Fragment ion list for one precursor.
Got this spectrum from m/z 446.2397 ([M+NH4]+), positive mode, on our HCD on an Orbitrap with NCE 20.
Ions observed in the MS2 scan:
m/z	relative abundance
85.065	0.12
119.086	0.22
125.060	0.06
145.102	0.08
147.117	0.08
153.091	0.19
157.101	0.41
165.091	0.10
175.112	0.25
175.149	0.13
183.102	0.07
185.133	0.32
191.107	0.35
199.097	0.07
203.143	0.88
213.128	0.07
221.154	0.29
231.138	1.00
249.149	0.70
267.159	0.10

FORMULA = C21H32O9
SMILES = C=CC1(C)CC(O)C2C(C)C(=O)OC2C1C(C)=COC1OC(CO)C(O)C(O)C1O
